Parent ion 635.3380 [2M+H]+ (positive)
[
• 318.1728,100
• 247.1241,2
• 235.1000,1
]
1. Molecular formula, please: C16H20FN5O
2. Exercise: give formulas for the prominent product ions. 318.1728 C16H21FN5O+
3. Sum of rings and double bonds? 9
4. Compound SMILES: CN(Cc1ccccc1F)C(=O)c1cn(C2CCNCC2)nn1
5. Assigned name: N-[(2-fluorophenyl)methyl]-N-methyl-1-(piperidin-4-yl)-1H-1,2,3-triazole-4-carboxamide
6. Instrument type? Bruker timsTOF Pro 2
7. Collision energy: 20 eV
8. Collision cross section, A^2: 260.8
